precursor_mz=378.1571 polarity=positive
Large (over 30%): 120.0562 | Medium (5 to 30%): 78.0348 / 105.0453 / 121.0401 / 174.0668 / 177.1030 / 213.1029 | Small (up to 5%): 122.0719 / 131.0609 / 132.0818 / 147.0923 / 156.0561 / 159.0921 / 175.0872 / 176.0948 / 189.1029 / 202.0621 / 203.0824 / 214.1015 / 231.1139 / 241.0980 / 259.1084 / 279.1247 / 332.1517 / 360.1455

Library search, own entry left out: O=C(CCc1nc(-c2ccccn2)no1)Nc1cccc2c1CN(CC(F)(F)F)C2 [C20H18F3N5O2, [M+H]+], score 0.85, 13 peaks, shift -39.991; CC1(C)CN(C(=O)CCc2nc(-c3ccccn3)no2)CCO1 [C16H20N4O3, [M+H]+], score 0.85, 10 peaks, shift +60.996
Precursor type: [M+H]+
Neutral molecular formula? C20H19N5O3
Top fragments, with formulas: 213.1029 C13H13N2O+; 177.1030 C10H13N2O+; 174.0668 C9H8N3O+; 156.0561 C9H6N3+; 132.0818 C9H10N+; 120.0562 C6H6N3+; 105.0453 C6H5N2+; 78.0348 C5H4N+
Anyone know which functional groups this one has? amide; lactam; benzene ring; pyridine
Elucidated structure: O=C(CCc1nc(-c2ccccn2)no1)Nc1ccc2c(c1)CCCC(=O)N2
Instrument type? Bruker timsTOF Pro 2
Energy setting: 40 eV
Collision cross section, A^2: 199.1
